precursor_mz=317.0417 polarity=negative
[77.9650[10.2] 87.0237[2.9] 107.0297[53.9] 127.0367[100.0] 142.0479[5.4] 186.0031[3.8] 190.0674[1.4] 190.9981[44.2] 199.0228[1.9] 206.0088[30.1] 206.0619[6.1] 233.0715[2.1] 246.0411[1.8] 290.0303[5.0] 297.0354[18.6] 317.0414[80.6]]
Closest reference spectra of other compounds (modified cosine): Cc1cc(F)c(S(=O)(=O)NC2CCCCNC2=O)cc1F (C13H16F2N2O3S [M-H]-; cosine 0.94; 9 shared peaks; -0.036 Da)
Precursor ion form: [M-H]-
Formula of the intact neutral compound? C12H12F2N2O4S
Give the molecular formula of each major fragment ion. 190.9981 C7H5F2O2S-, 127.0367 C7H5F2-, 107.0297 C7H4F-
Mass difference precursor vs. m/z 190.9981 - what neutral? C5H6N2O2
SMILES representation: Cc1cc(F)c(S(=O)(=O)NC2CCC(=O)NC2=O)cc1F
Which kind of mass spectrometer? Bruker timsTOF Pro 2
Energy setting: 20/40/60 eV combined
CCS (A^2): 164.3
